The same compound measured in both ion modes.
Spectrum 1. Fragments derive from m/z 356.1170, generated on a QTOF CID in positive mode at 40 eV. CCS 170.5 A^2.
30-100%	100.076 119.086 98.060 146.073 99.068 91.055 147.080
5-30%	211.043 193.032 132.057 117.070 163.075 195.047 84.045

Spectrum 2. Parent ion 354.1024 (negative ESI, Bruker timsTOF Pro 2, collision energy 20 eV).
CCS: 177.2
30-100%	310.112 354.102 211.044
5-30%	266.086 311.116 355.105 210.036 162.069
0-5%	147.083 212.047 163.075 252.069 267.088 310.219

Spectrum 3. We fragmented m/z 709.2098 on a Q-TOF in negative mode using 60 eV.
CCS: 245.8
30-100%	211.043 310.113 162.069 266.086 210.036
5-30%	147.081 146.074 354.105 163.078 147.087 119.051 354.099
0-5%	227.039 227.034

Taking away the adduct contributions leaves 355.1097 from 356.1170 as [M+H]+; 355.1097 from 354.1024 as [M-H]-; 355.1085 from 709.2098 as [2M-H]-.
formula: C16H21NO6S
fragments: from the [2M-H]- precursor, 310.113 C15H20NO4S-; 266.086 C13H16NO3S-; 211.043 C10H11O3S-; 147.081 C10H11O-; 146.074 C10H10O-
smiles: C1(C)(C)Cc2cccc(S(=O)(=O)N3CCOC(C)C3C(=O)O)c2O1
